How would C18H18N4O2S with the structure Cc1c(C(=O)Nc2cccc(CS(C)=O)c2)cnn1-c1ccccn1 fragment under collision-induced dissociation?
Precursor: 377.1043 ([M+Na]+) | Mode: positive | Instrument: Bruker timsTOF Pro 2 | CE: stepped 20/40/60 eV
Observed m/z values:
high (30-100%): 314.114 [C17H15N4NaO+]; 377.106 [C18H18N4NaO2S+]
mid (5-30%): 246.069 [C12H12N3OS+]; 315.133
Ion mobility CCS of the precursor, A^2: 265.3
